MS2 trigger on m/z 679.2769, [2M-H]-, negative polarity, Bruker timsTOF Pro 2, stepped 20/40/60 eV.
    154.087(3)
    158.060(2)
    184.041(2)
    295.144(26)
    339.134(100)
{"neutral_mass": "340.1423", "formula": "C19H20N2O4", "precursor_ion": "C38H39N4O8-", "smiles": "Cc1c(C(=O)N2CC3CCCC3(C(=O)O)C2)c(O)nc2ccccc12", "name": "(3aS,6aR)-2-(2-hydroxy-4-methylquinoline-3-carbonyl)-octahydrocyclopenta[c]pyrrole-3a-carboxylic acid"}
